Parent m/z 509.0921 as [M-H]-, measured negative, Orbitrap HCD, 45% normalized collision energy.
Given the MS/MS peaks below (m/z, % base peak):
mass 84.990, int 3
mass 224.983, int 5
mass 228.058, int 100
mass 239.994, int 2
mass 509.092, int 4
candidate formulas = C24H22ClF3N2O3S (+0.4 ppm), C30H14F4N2O2 (+0.5 ppm), C22H21F3N4O3S2 (-2.6 ppm), C23H11F5N8O (+3.5 ppm); 293 CHNOPSFCl formulas within 5 ppm
formula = C24H22ClF3N2O3S
fragments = 228.058 C14H11ClN-
smiles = O=S(=O)(NCCCN1c2ccccc2CCc2ccc(Cl)cc21)c1ccc(OC(F)(F)F)cc1
name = RTC-5
